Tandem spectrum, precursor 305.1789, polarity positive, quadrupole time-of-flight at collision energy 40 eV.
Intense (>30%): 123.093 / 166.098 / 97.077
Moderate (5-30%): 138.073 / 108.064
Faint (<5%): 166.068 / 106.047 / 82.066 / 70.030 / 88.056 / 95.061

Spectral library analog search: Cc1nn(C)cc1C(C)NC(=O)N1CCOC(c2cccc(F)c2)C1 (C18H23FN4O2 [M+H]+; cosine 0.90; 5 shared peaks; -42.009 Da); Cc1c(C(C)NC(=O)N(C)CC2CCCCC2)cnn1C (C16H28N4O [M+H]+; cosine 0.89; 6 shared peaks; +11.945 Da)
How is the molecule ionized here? [M+H]+
Exact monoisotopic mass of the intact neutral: 304.1711
Q: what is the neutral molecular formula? C13H22F2N4O2
Can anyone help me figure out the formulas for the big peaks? 166.068 C6H10F2NO2+, 138.073 C5H10F2NO+, 97.077 C5H9N2+
Molecule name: 3-(2,2-difluoroethyl)-1-[1-(1,3-dimethyl-1H-pyrazol-4-yl)ethyl]-3-(2-methoxyethyl)urea
Structure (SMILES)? COCCN(CC(F)F)C(=O)NC(C)c1cn(C)nc1C
